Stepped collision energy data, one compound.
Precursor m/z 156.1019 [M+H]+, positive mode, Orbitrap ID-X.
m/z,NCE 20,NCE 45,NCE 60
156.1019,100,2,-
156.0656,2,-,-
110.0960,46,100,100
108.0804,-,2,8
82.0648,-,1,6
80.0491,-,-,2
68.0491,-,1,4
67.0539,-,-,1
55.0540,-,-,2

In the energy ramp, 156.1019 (C8H14NO2+) starts as the base peak and 110.0960 (C7H12N+) ends as it.
formula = C8H13NO2
smiles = O=C(O)C12CCCN1CCC2
